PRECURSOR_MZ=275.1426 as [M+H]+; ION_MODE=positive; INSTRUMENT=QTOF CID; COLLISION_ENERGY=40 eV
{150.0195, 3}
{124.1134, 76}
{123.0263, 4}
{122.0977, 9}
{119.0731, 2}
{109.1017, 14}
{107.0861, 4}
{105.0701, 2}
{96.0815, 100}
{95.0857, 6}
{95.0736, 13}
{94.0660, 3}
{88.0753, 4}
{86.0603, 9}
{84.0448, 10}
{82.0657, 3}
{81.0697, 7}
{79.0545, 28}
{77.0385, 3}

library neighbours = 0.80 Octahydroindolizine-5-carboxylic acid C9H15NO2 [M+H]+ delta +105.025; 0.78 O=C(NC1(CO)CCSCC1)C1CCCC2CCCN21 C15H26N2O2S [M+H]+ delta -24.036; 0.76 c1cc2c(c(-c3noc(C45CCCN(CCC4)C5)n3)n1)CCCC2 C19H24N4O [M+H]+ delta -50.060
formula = C12H22N2O3S
fragments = 124.1134 C8H14N+, 109.1017 C8H13+, 96.0815 C6H10N+, 95.0736 C6H9N+, 79.0545 C6H7+
smiles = O=S(=O)(N1CCOCC1)N1CCCC2CCCC21
